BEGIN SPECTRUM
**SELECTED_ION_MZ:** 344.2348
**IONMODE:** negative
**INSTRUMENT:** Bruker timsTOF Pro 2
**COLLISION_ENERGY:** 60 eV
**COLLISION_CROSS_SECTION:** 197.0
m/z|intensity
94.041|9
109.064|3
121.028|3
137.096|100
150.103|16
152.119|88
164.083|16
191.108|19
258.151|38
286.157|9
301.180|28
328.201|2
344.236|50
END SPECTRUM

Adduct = [M-H]-
Candidate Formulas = C20H31N3O2 (+1.3 ppm), C15H32ClN7 (+3.8 ppm), C19H36ClNO2 (-4.0 ppm), C17H32F5N (-9.9 ppm); 14 CHNOPSFCl formulas within 10 ppm
Formula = C20H31N3O2
Precursor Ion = C20H30N3O2-
Fragments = 301.180 C17H23N3O2-, 286.157 C16H20N3O2-, 191.108 C12H15O2-, 164.083 C8H10N3O-, 152.119 C8H14N3-, 150.103 C8H12N3-, 137.096 C9H13O-, 94.041 C4H4N3-
Rdbe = 7
Smiles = CC(C)Cc1cc(NC(=O)CC23CC4CC(CC(O)(C4)C2)C3)n(C)n1
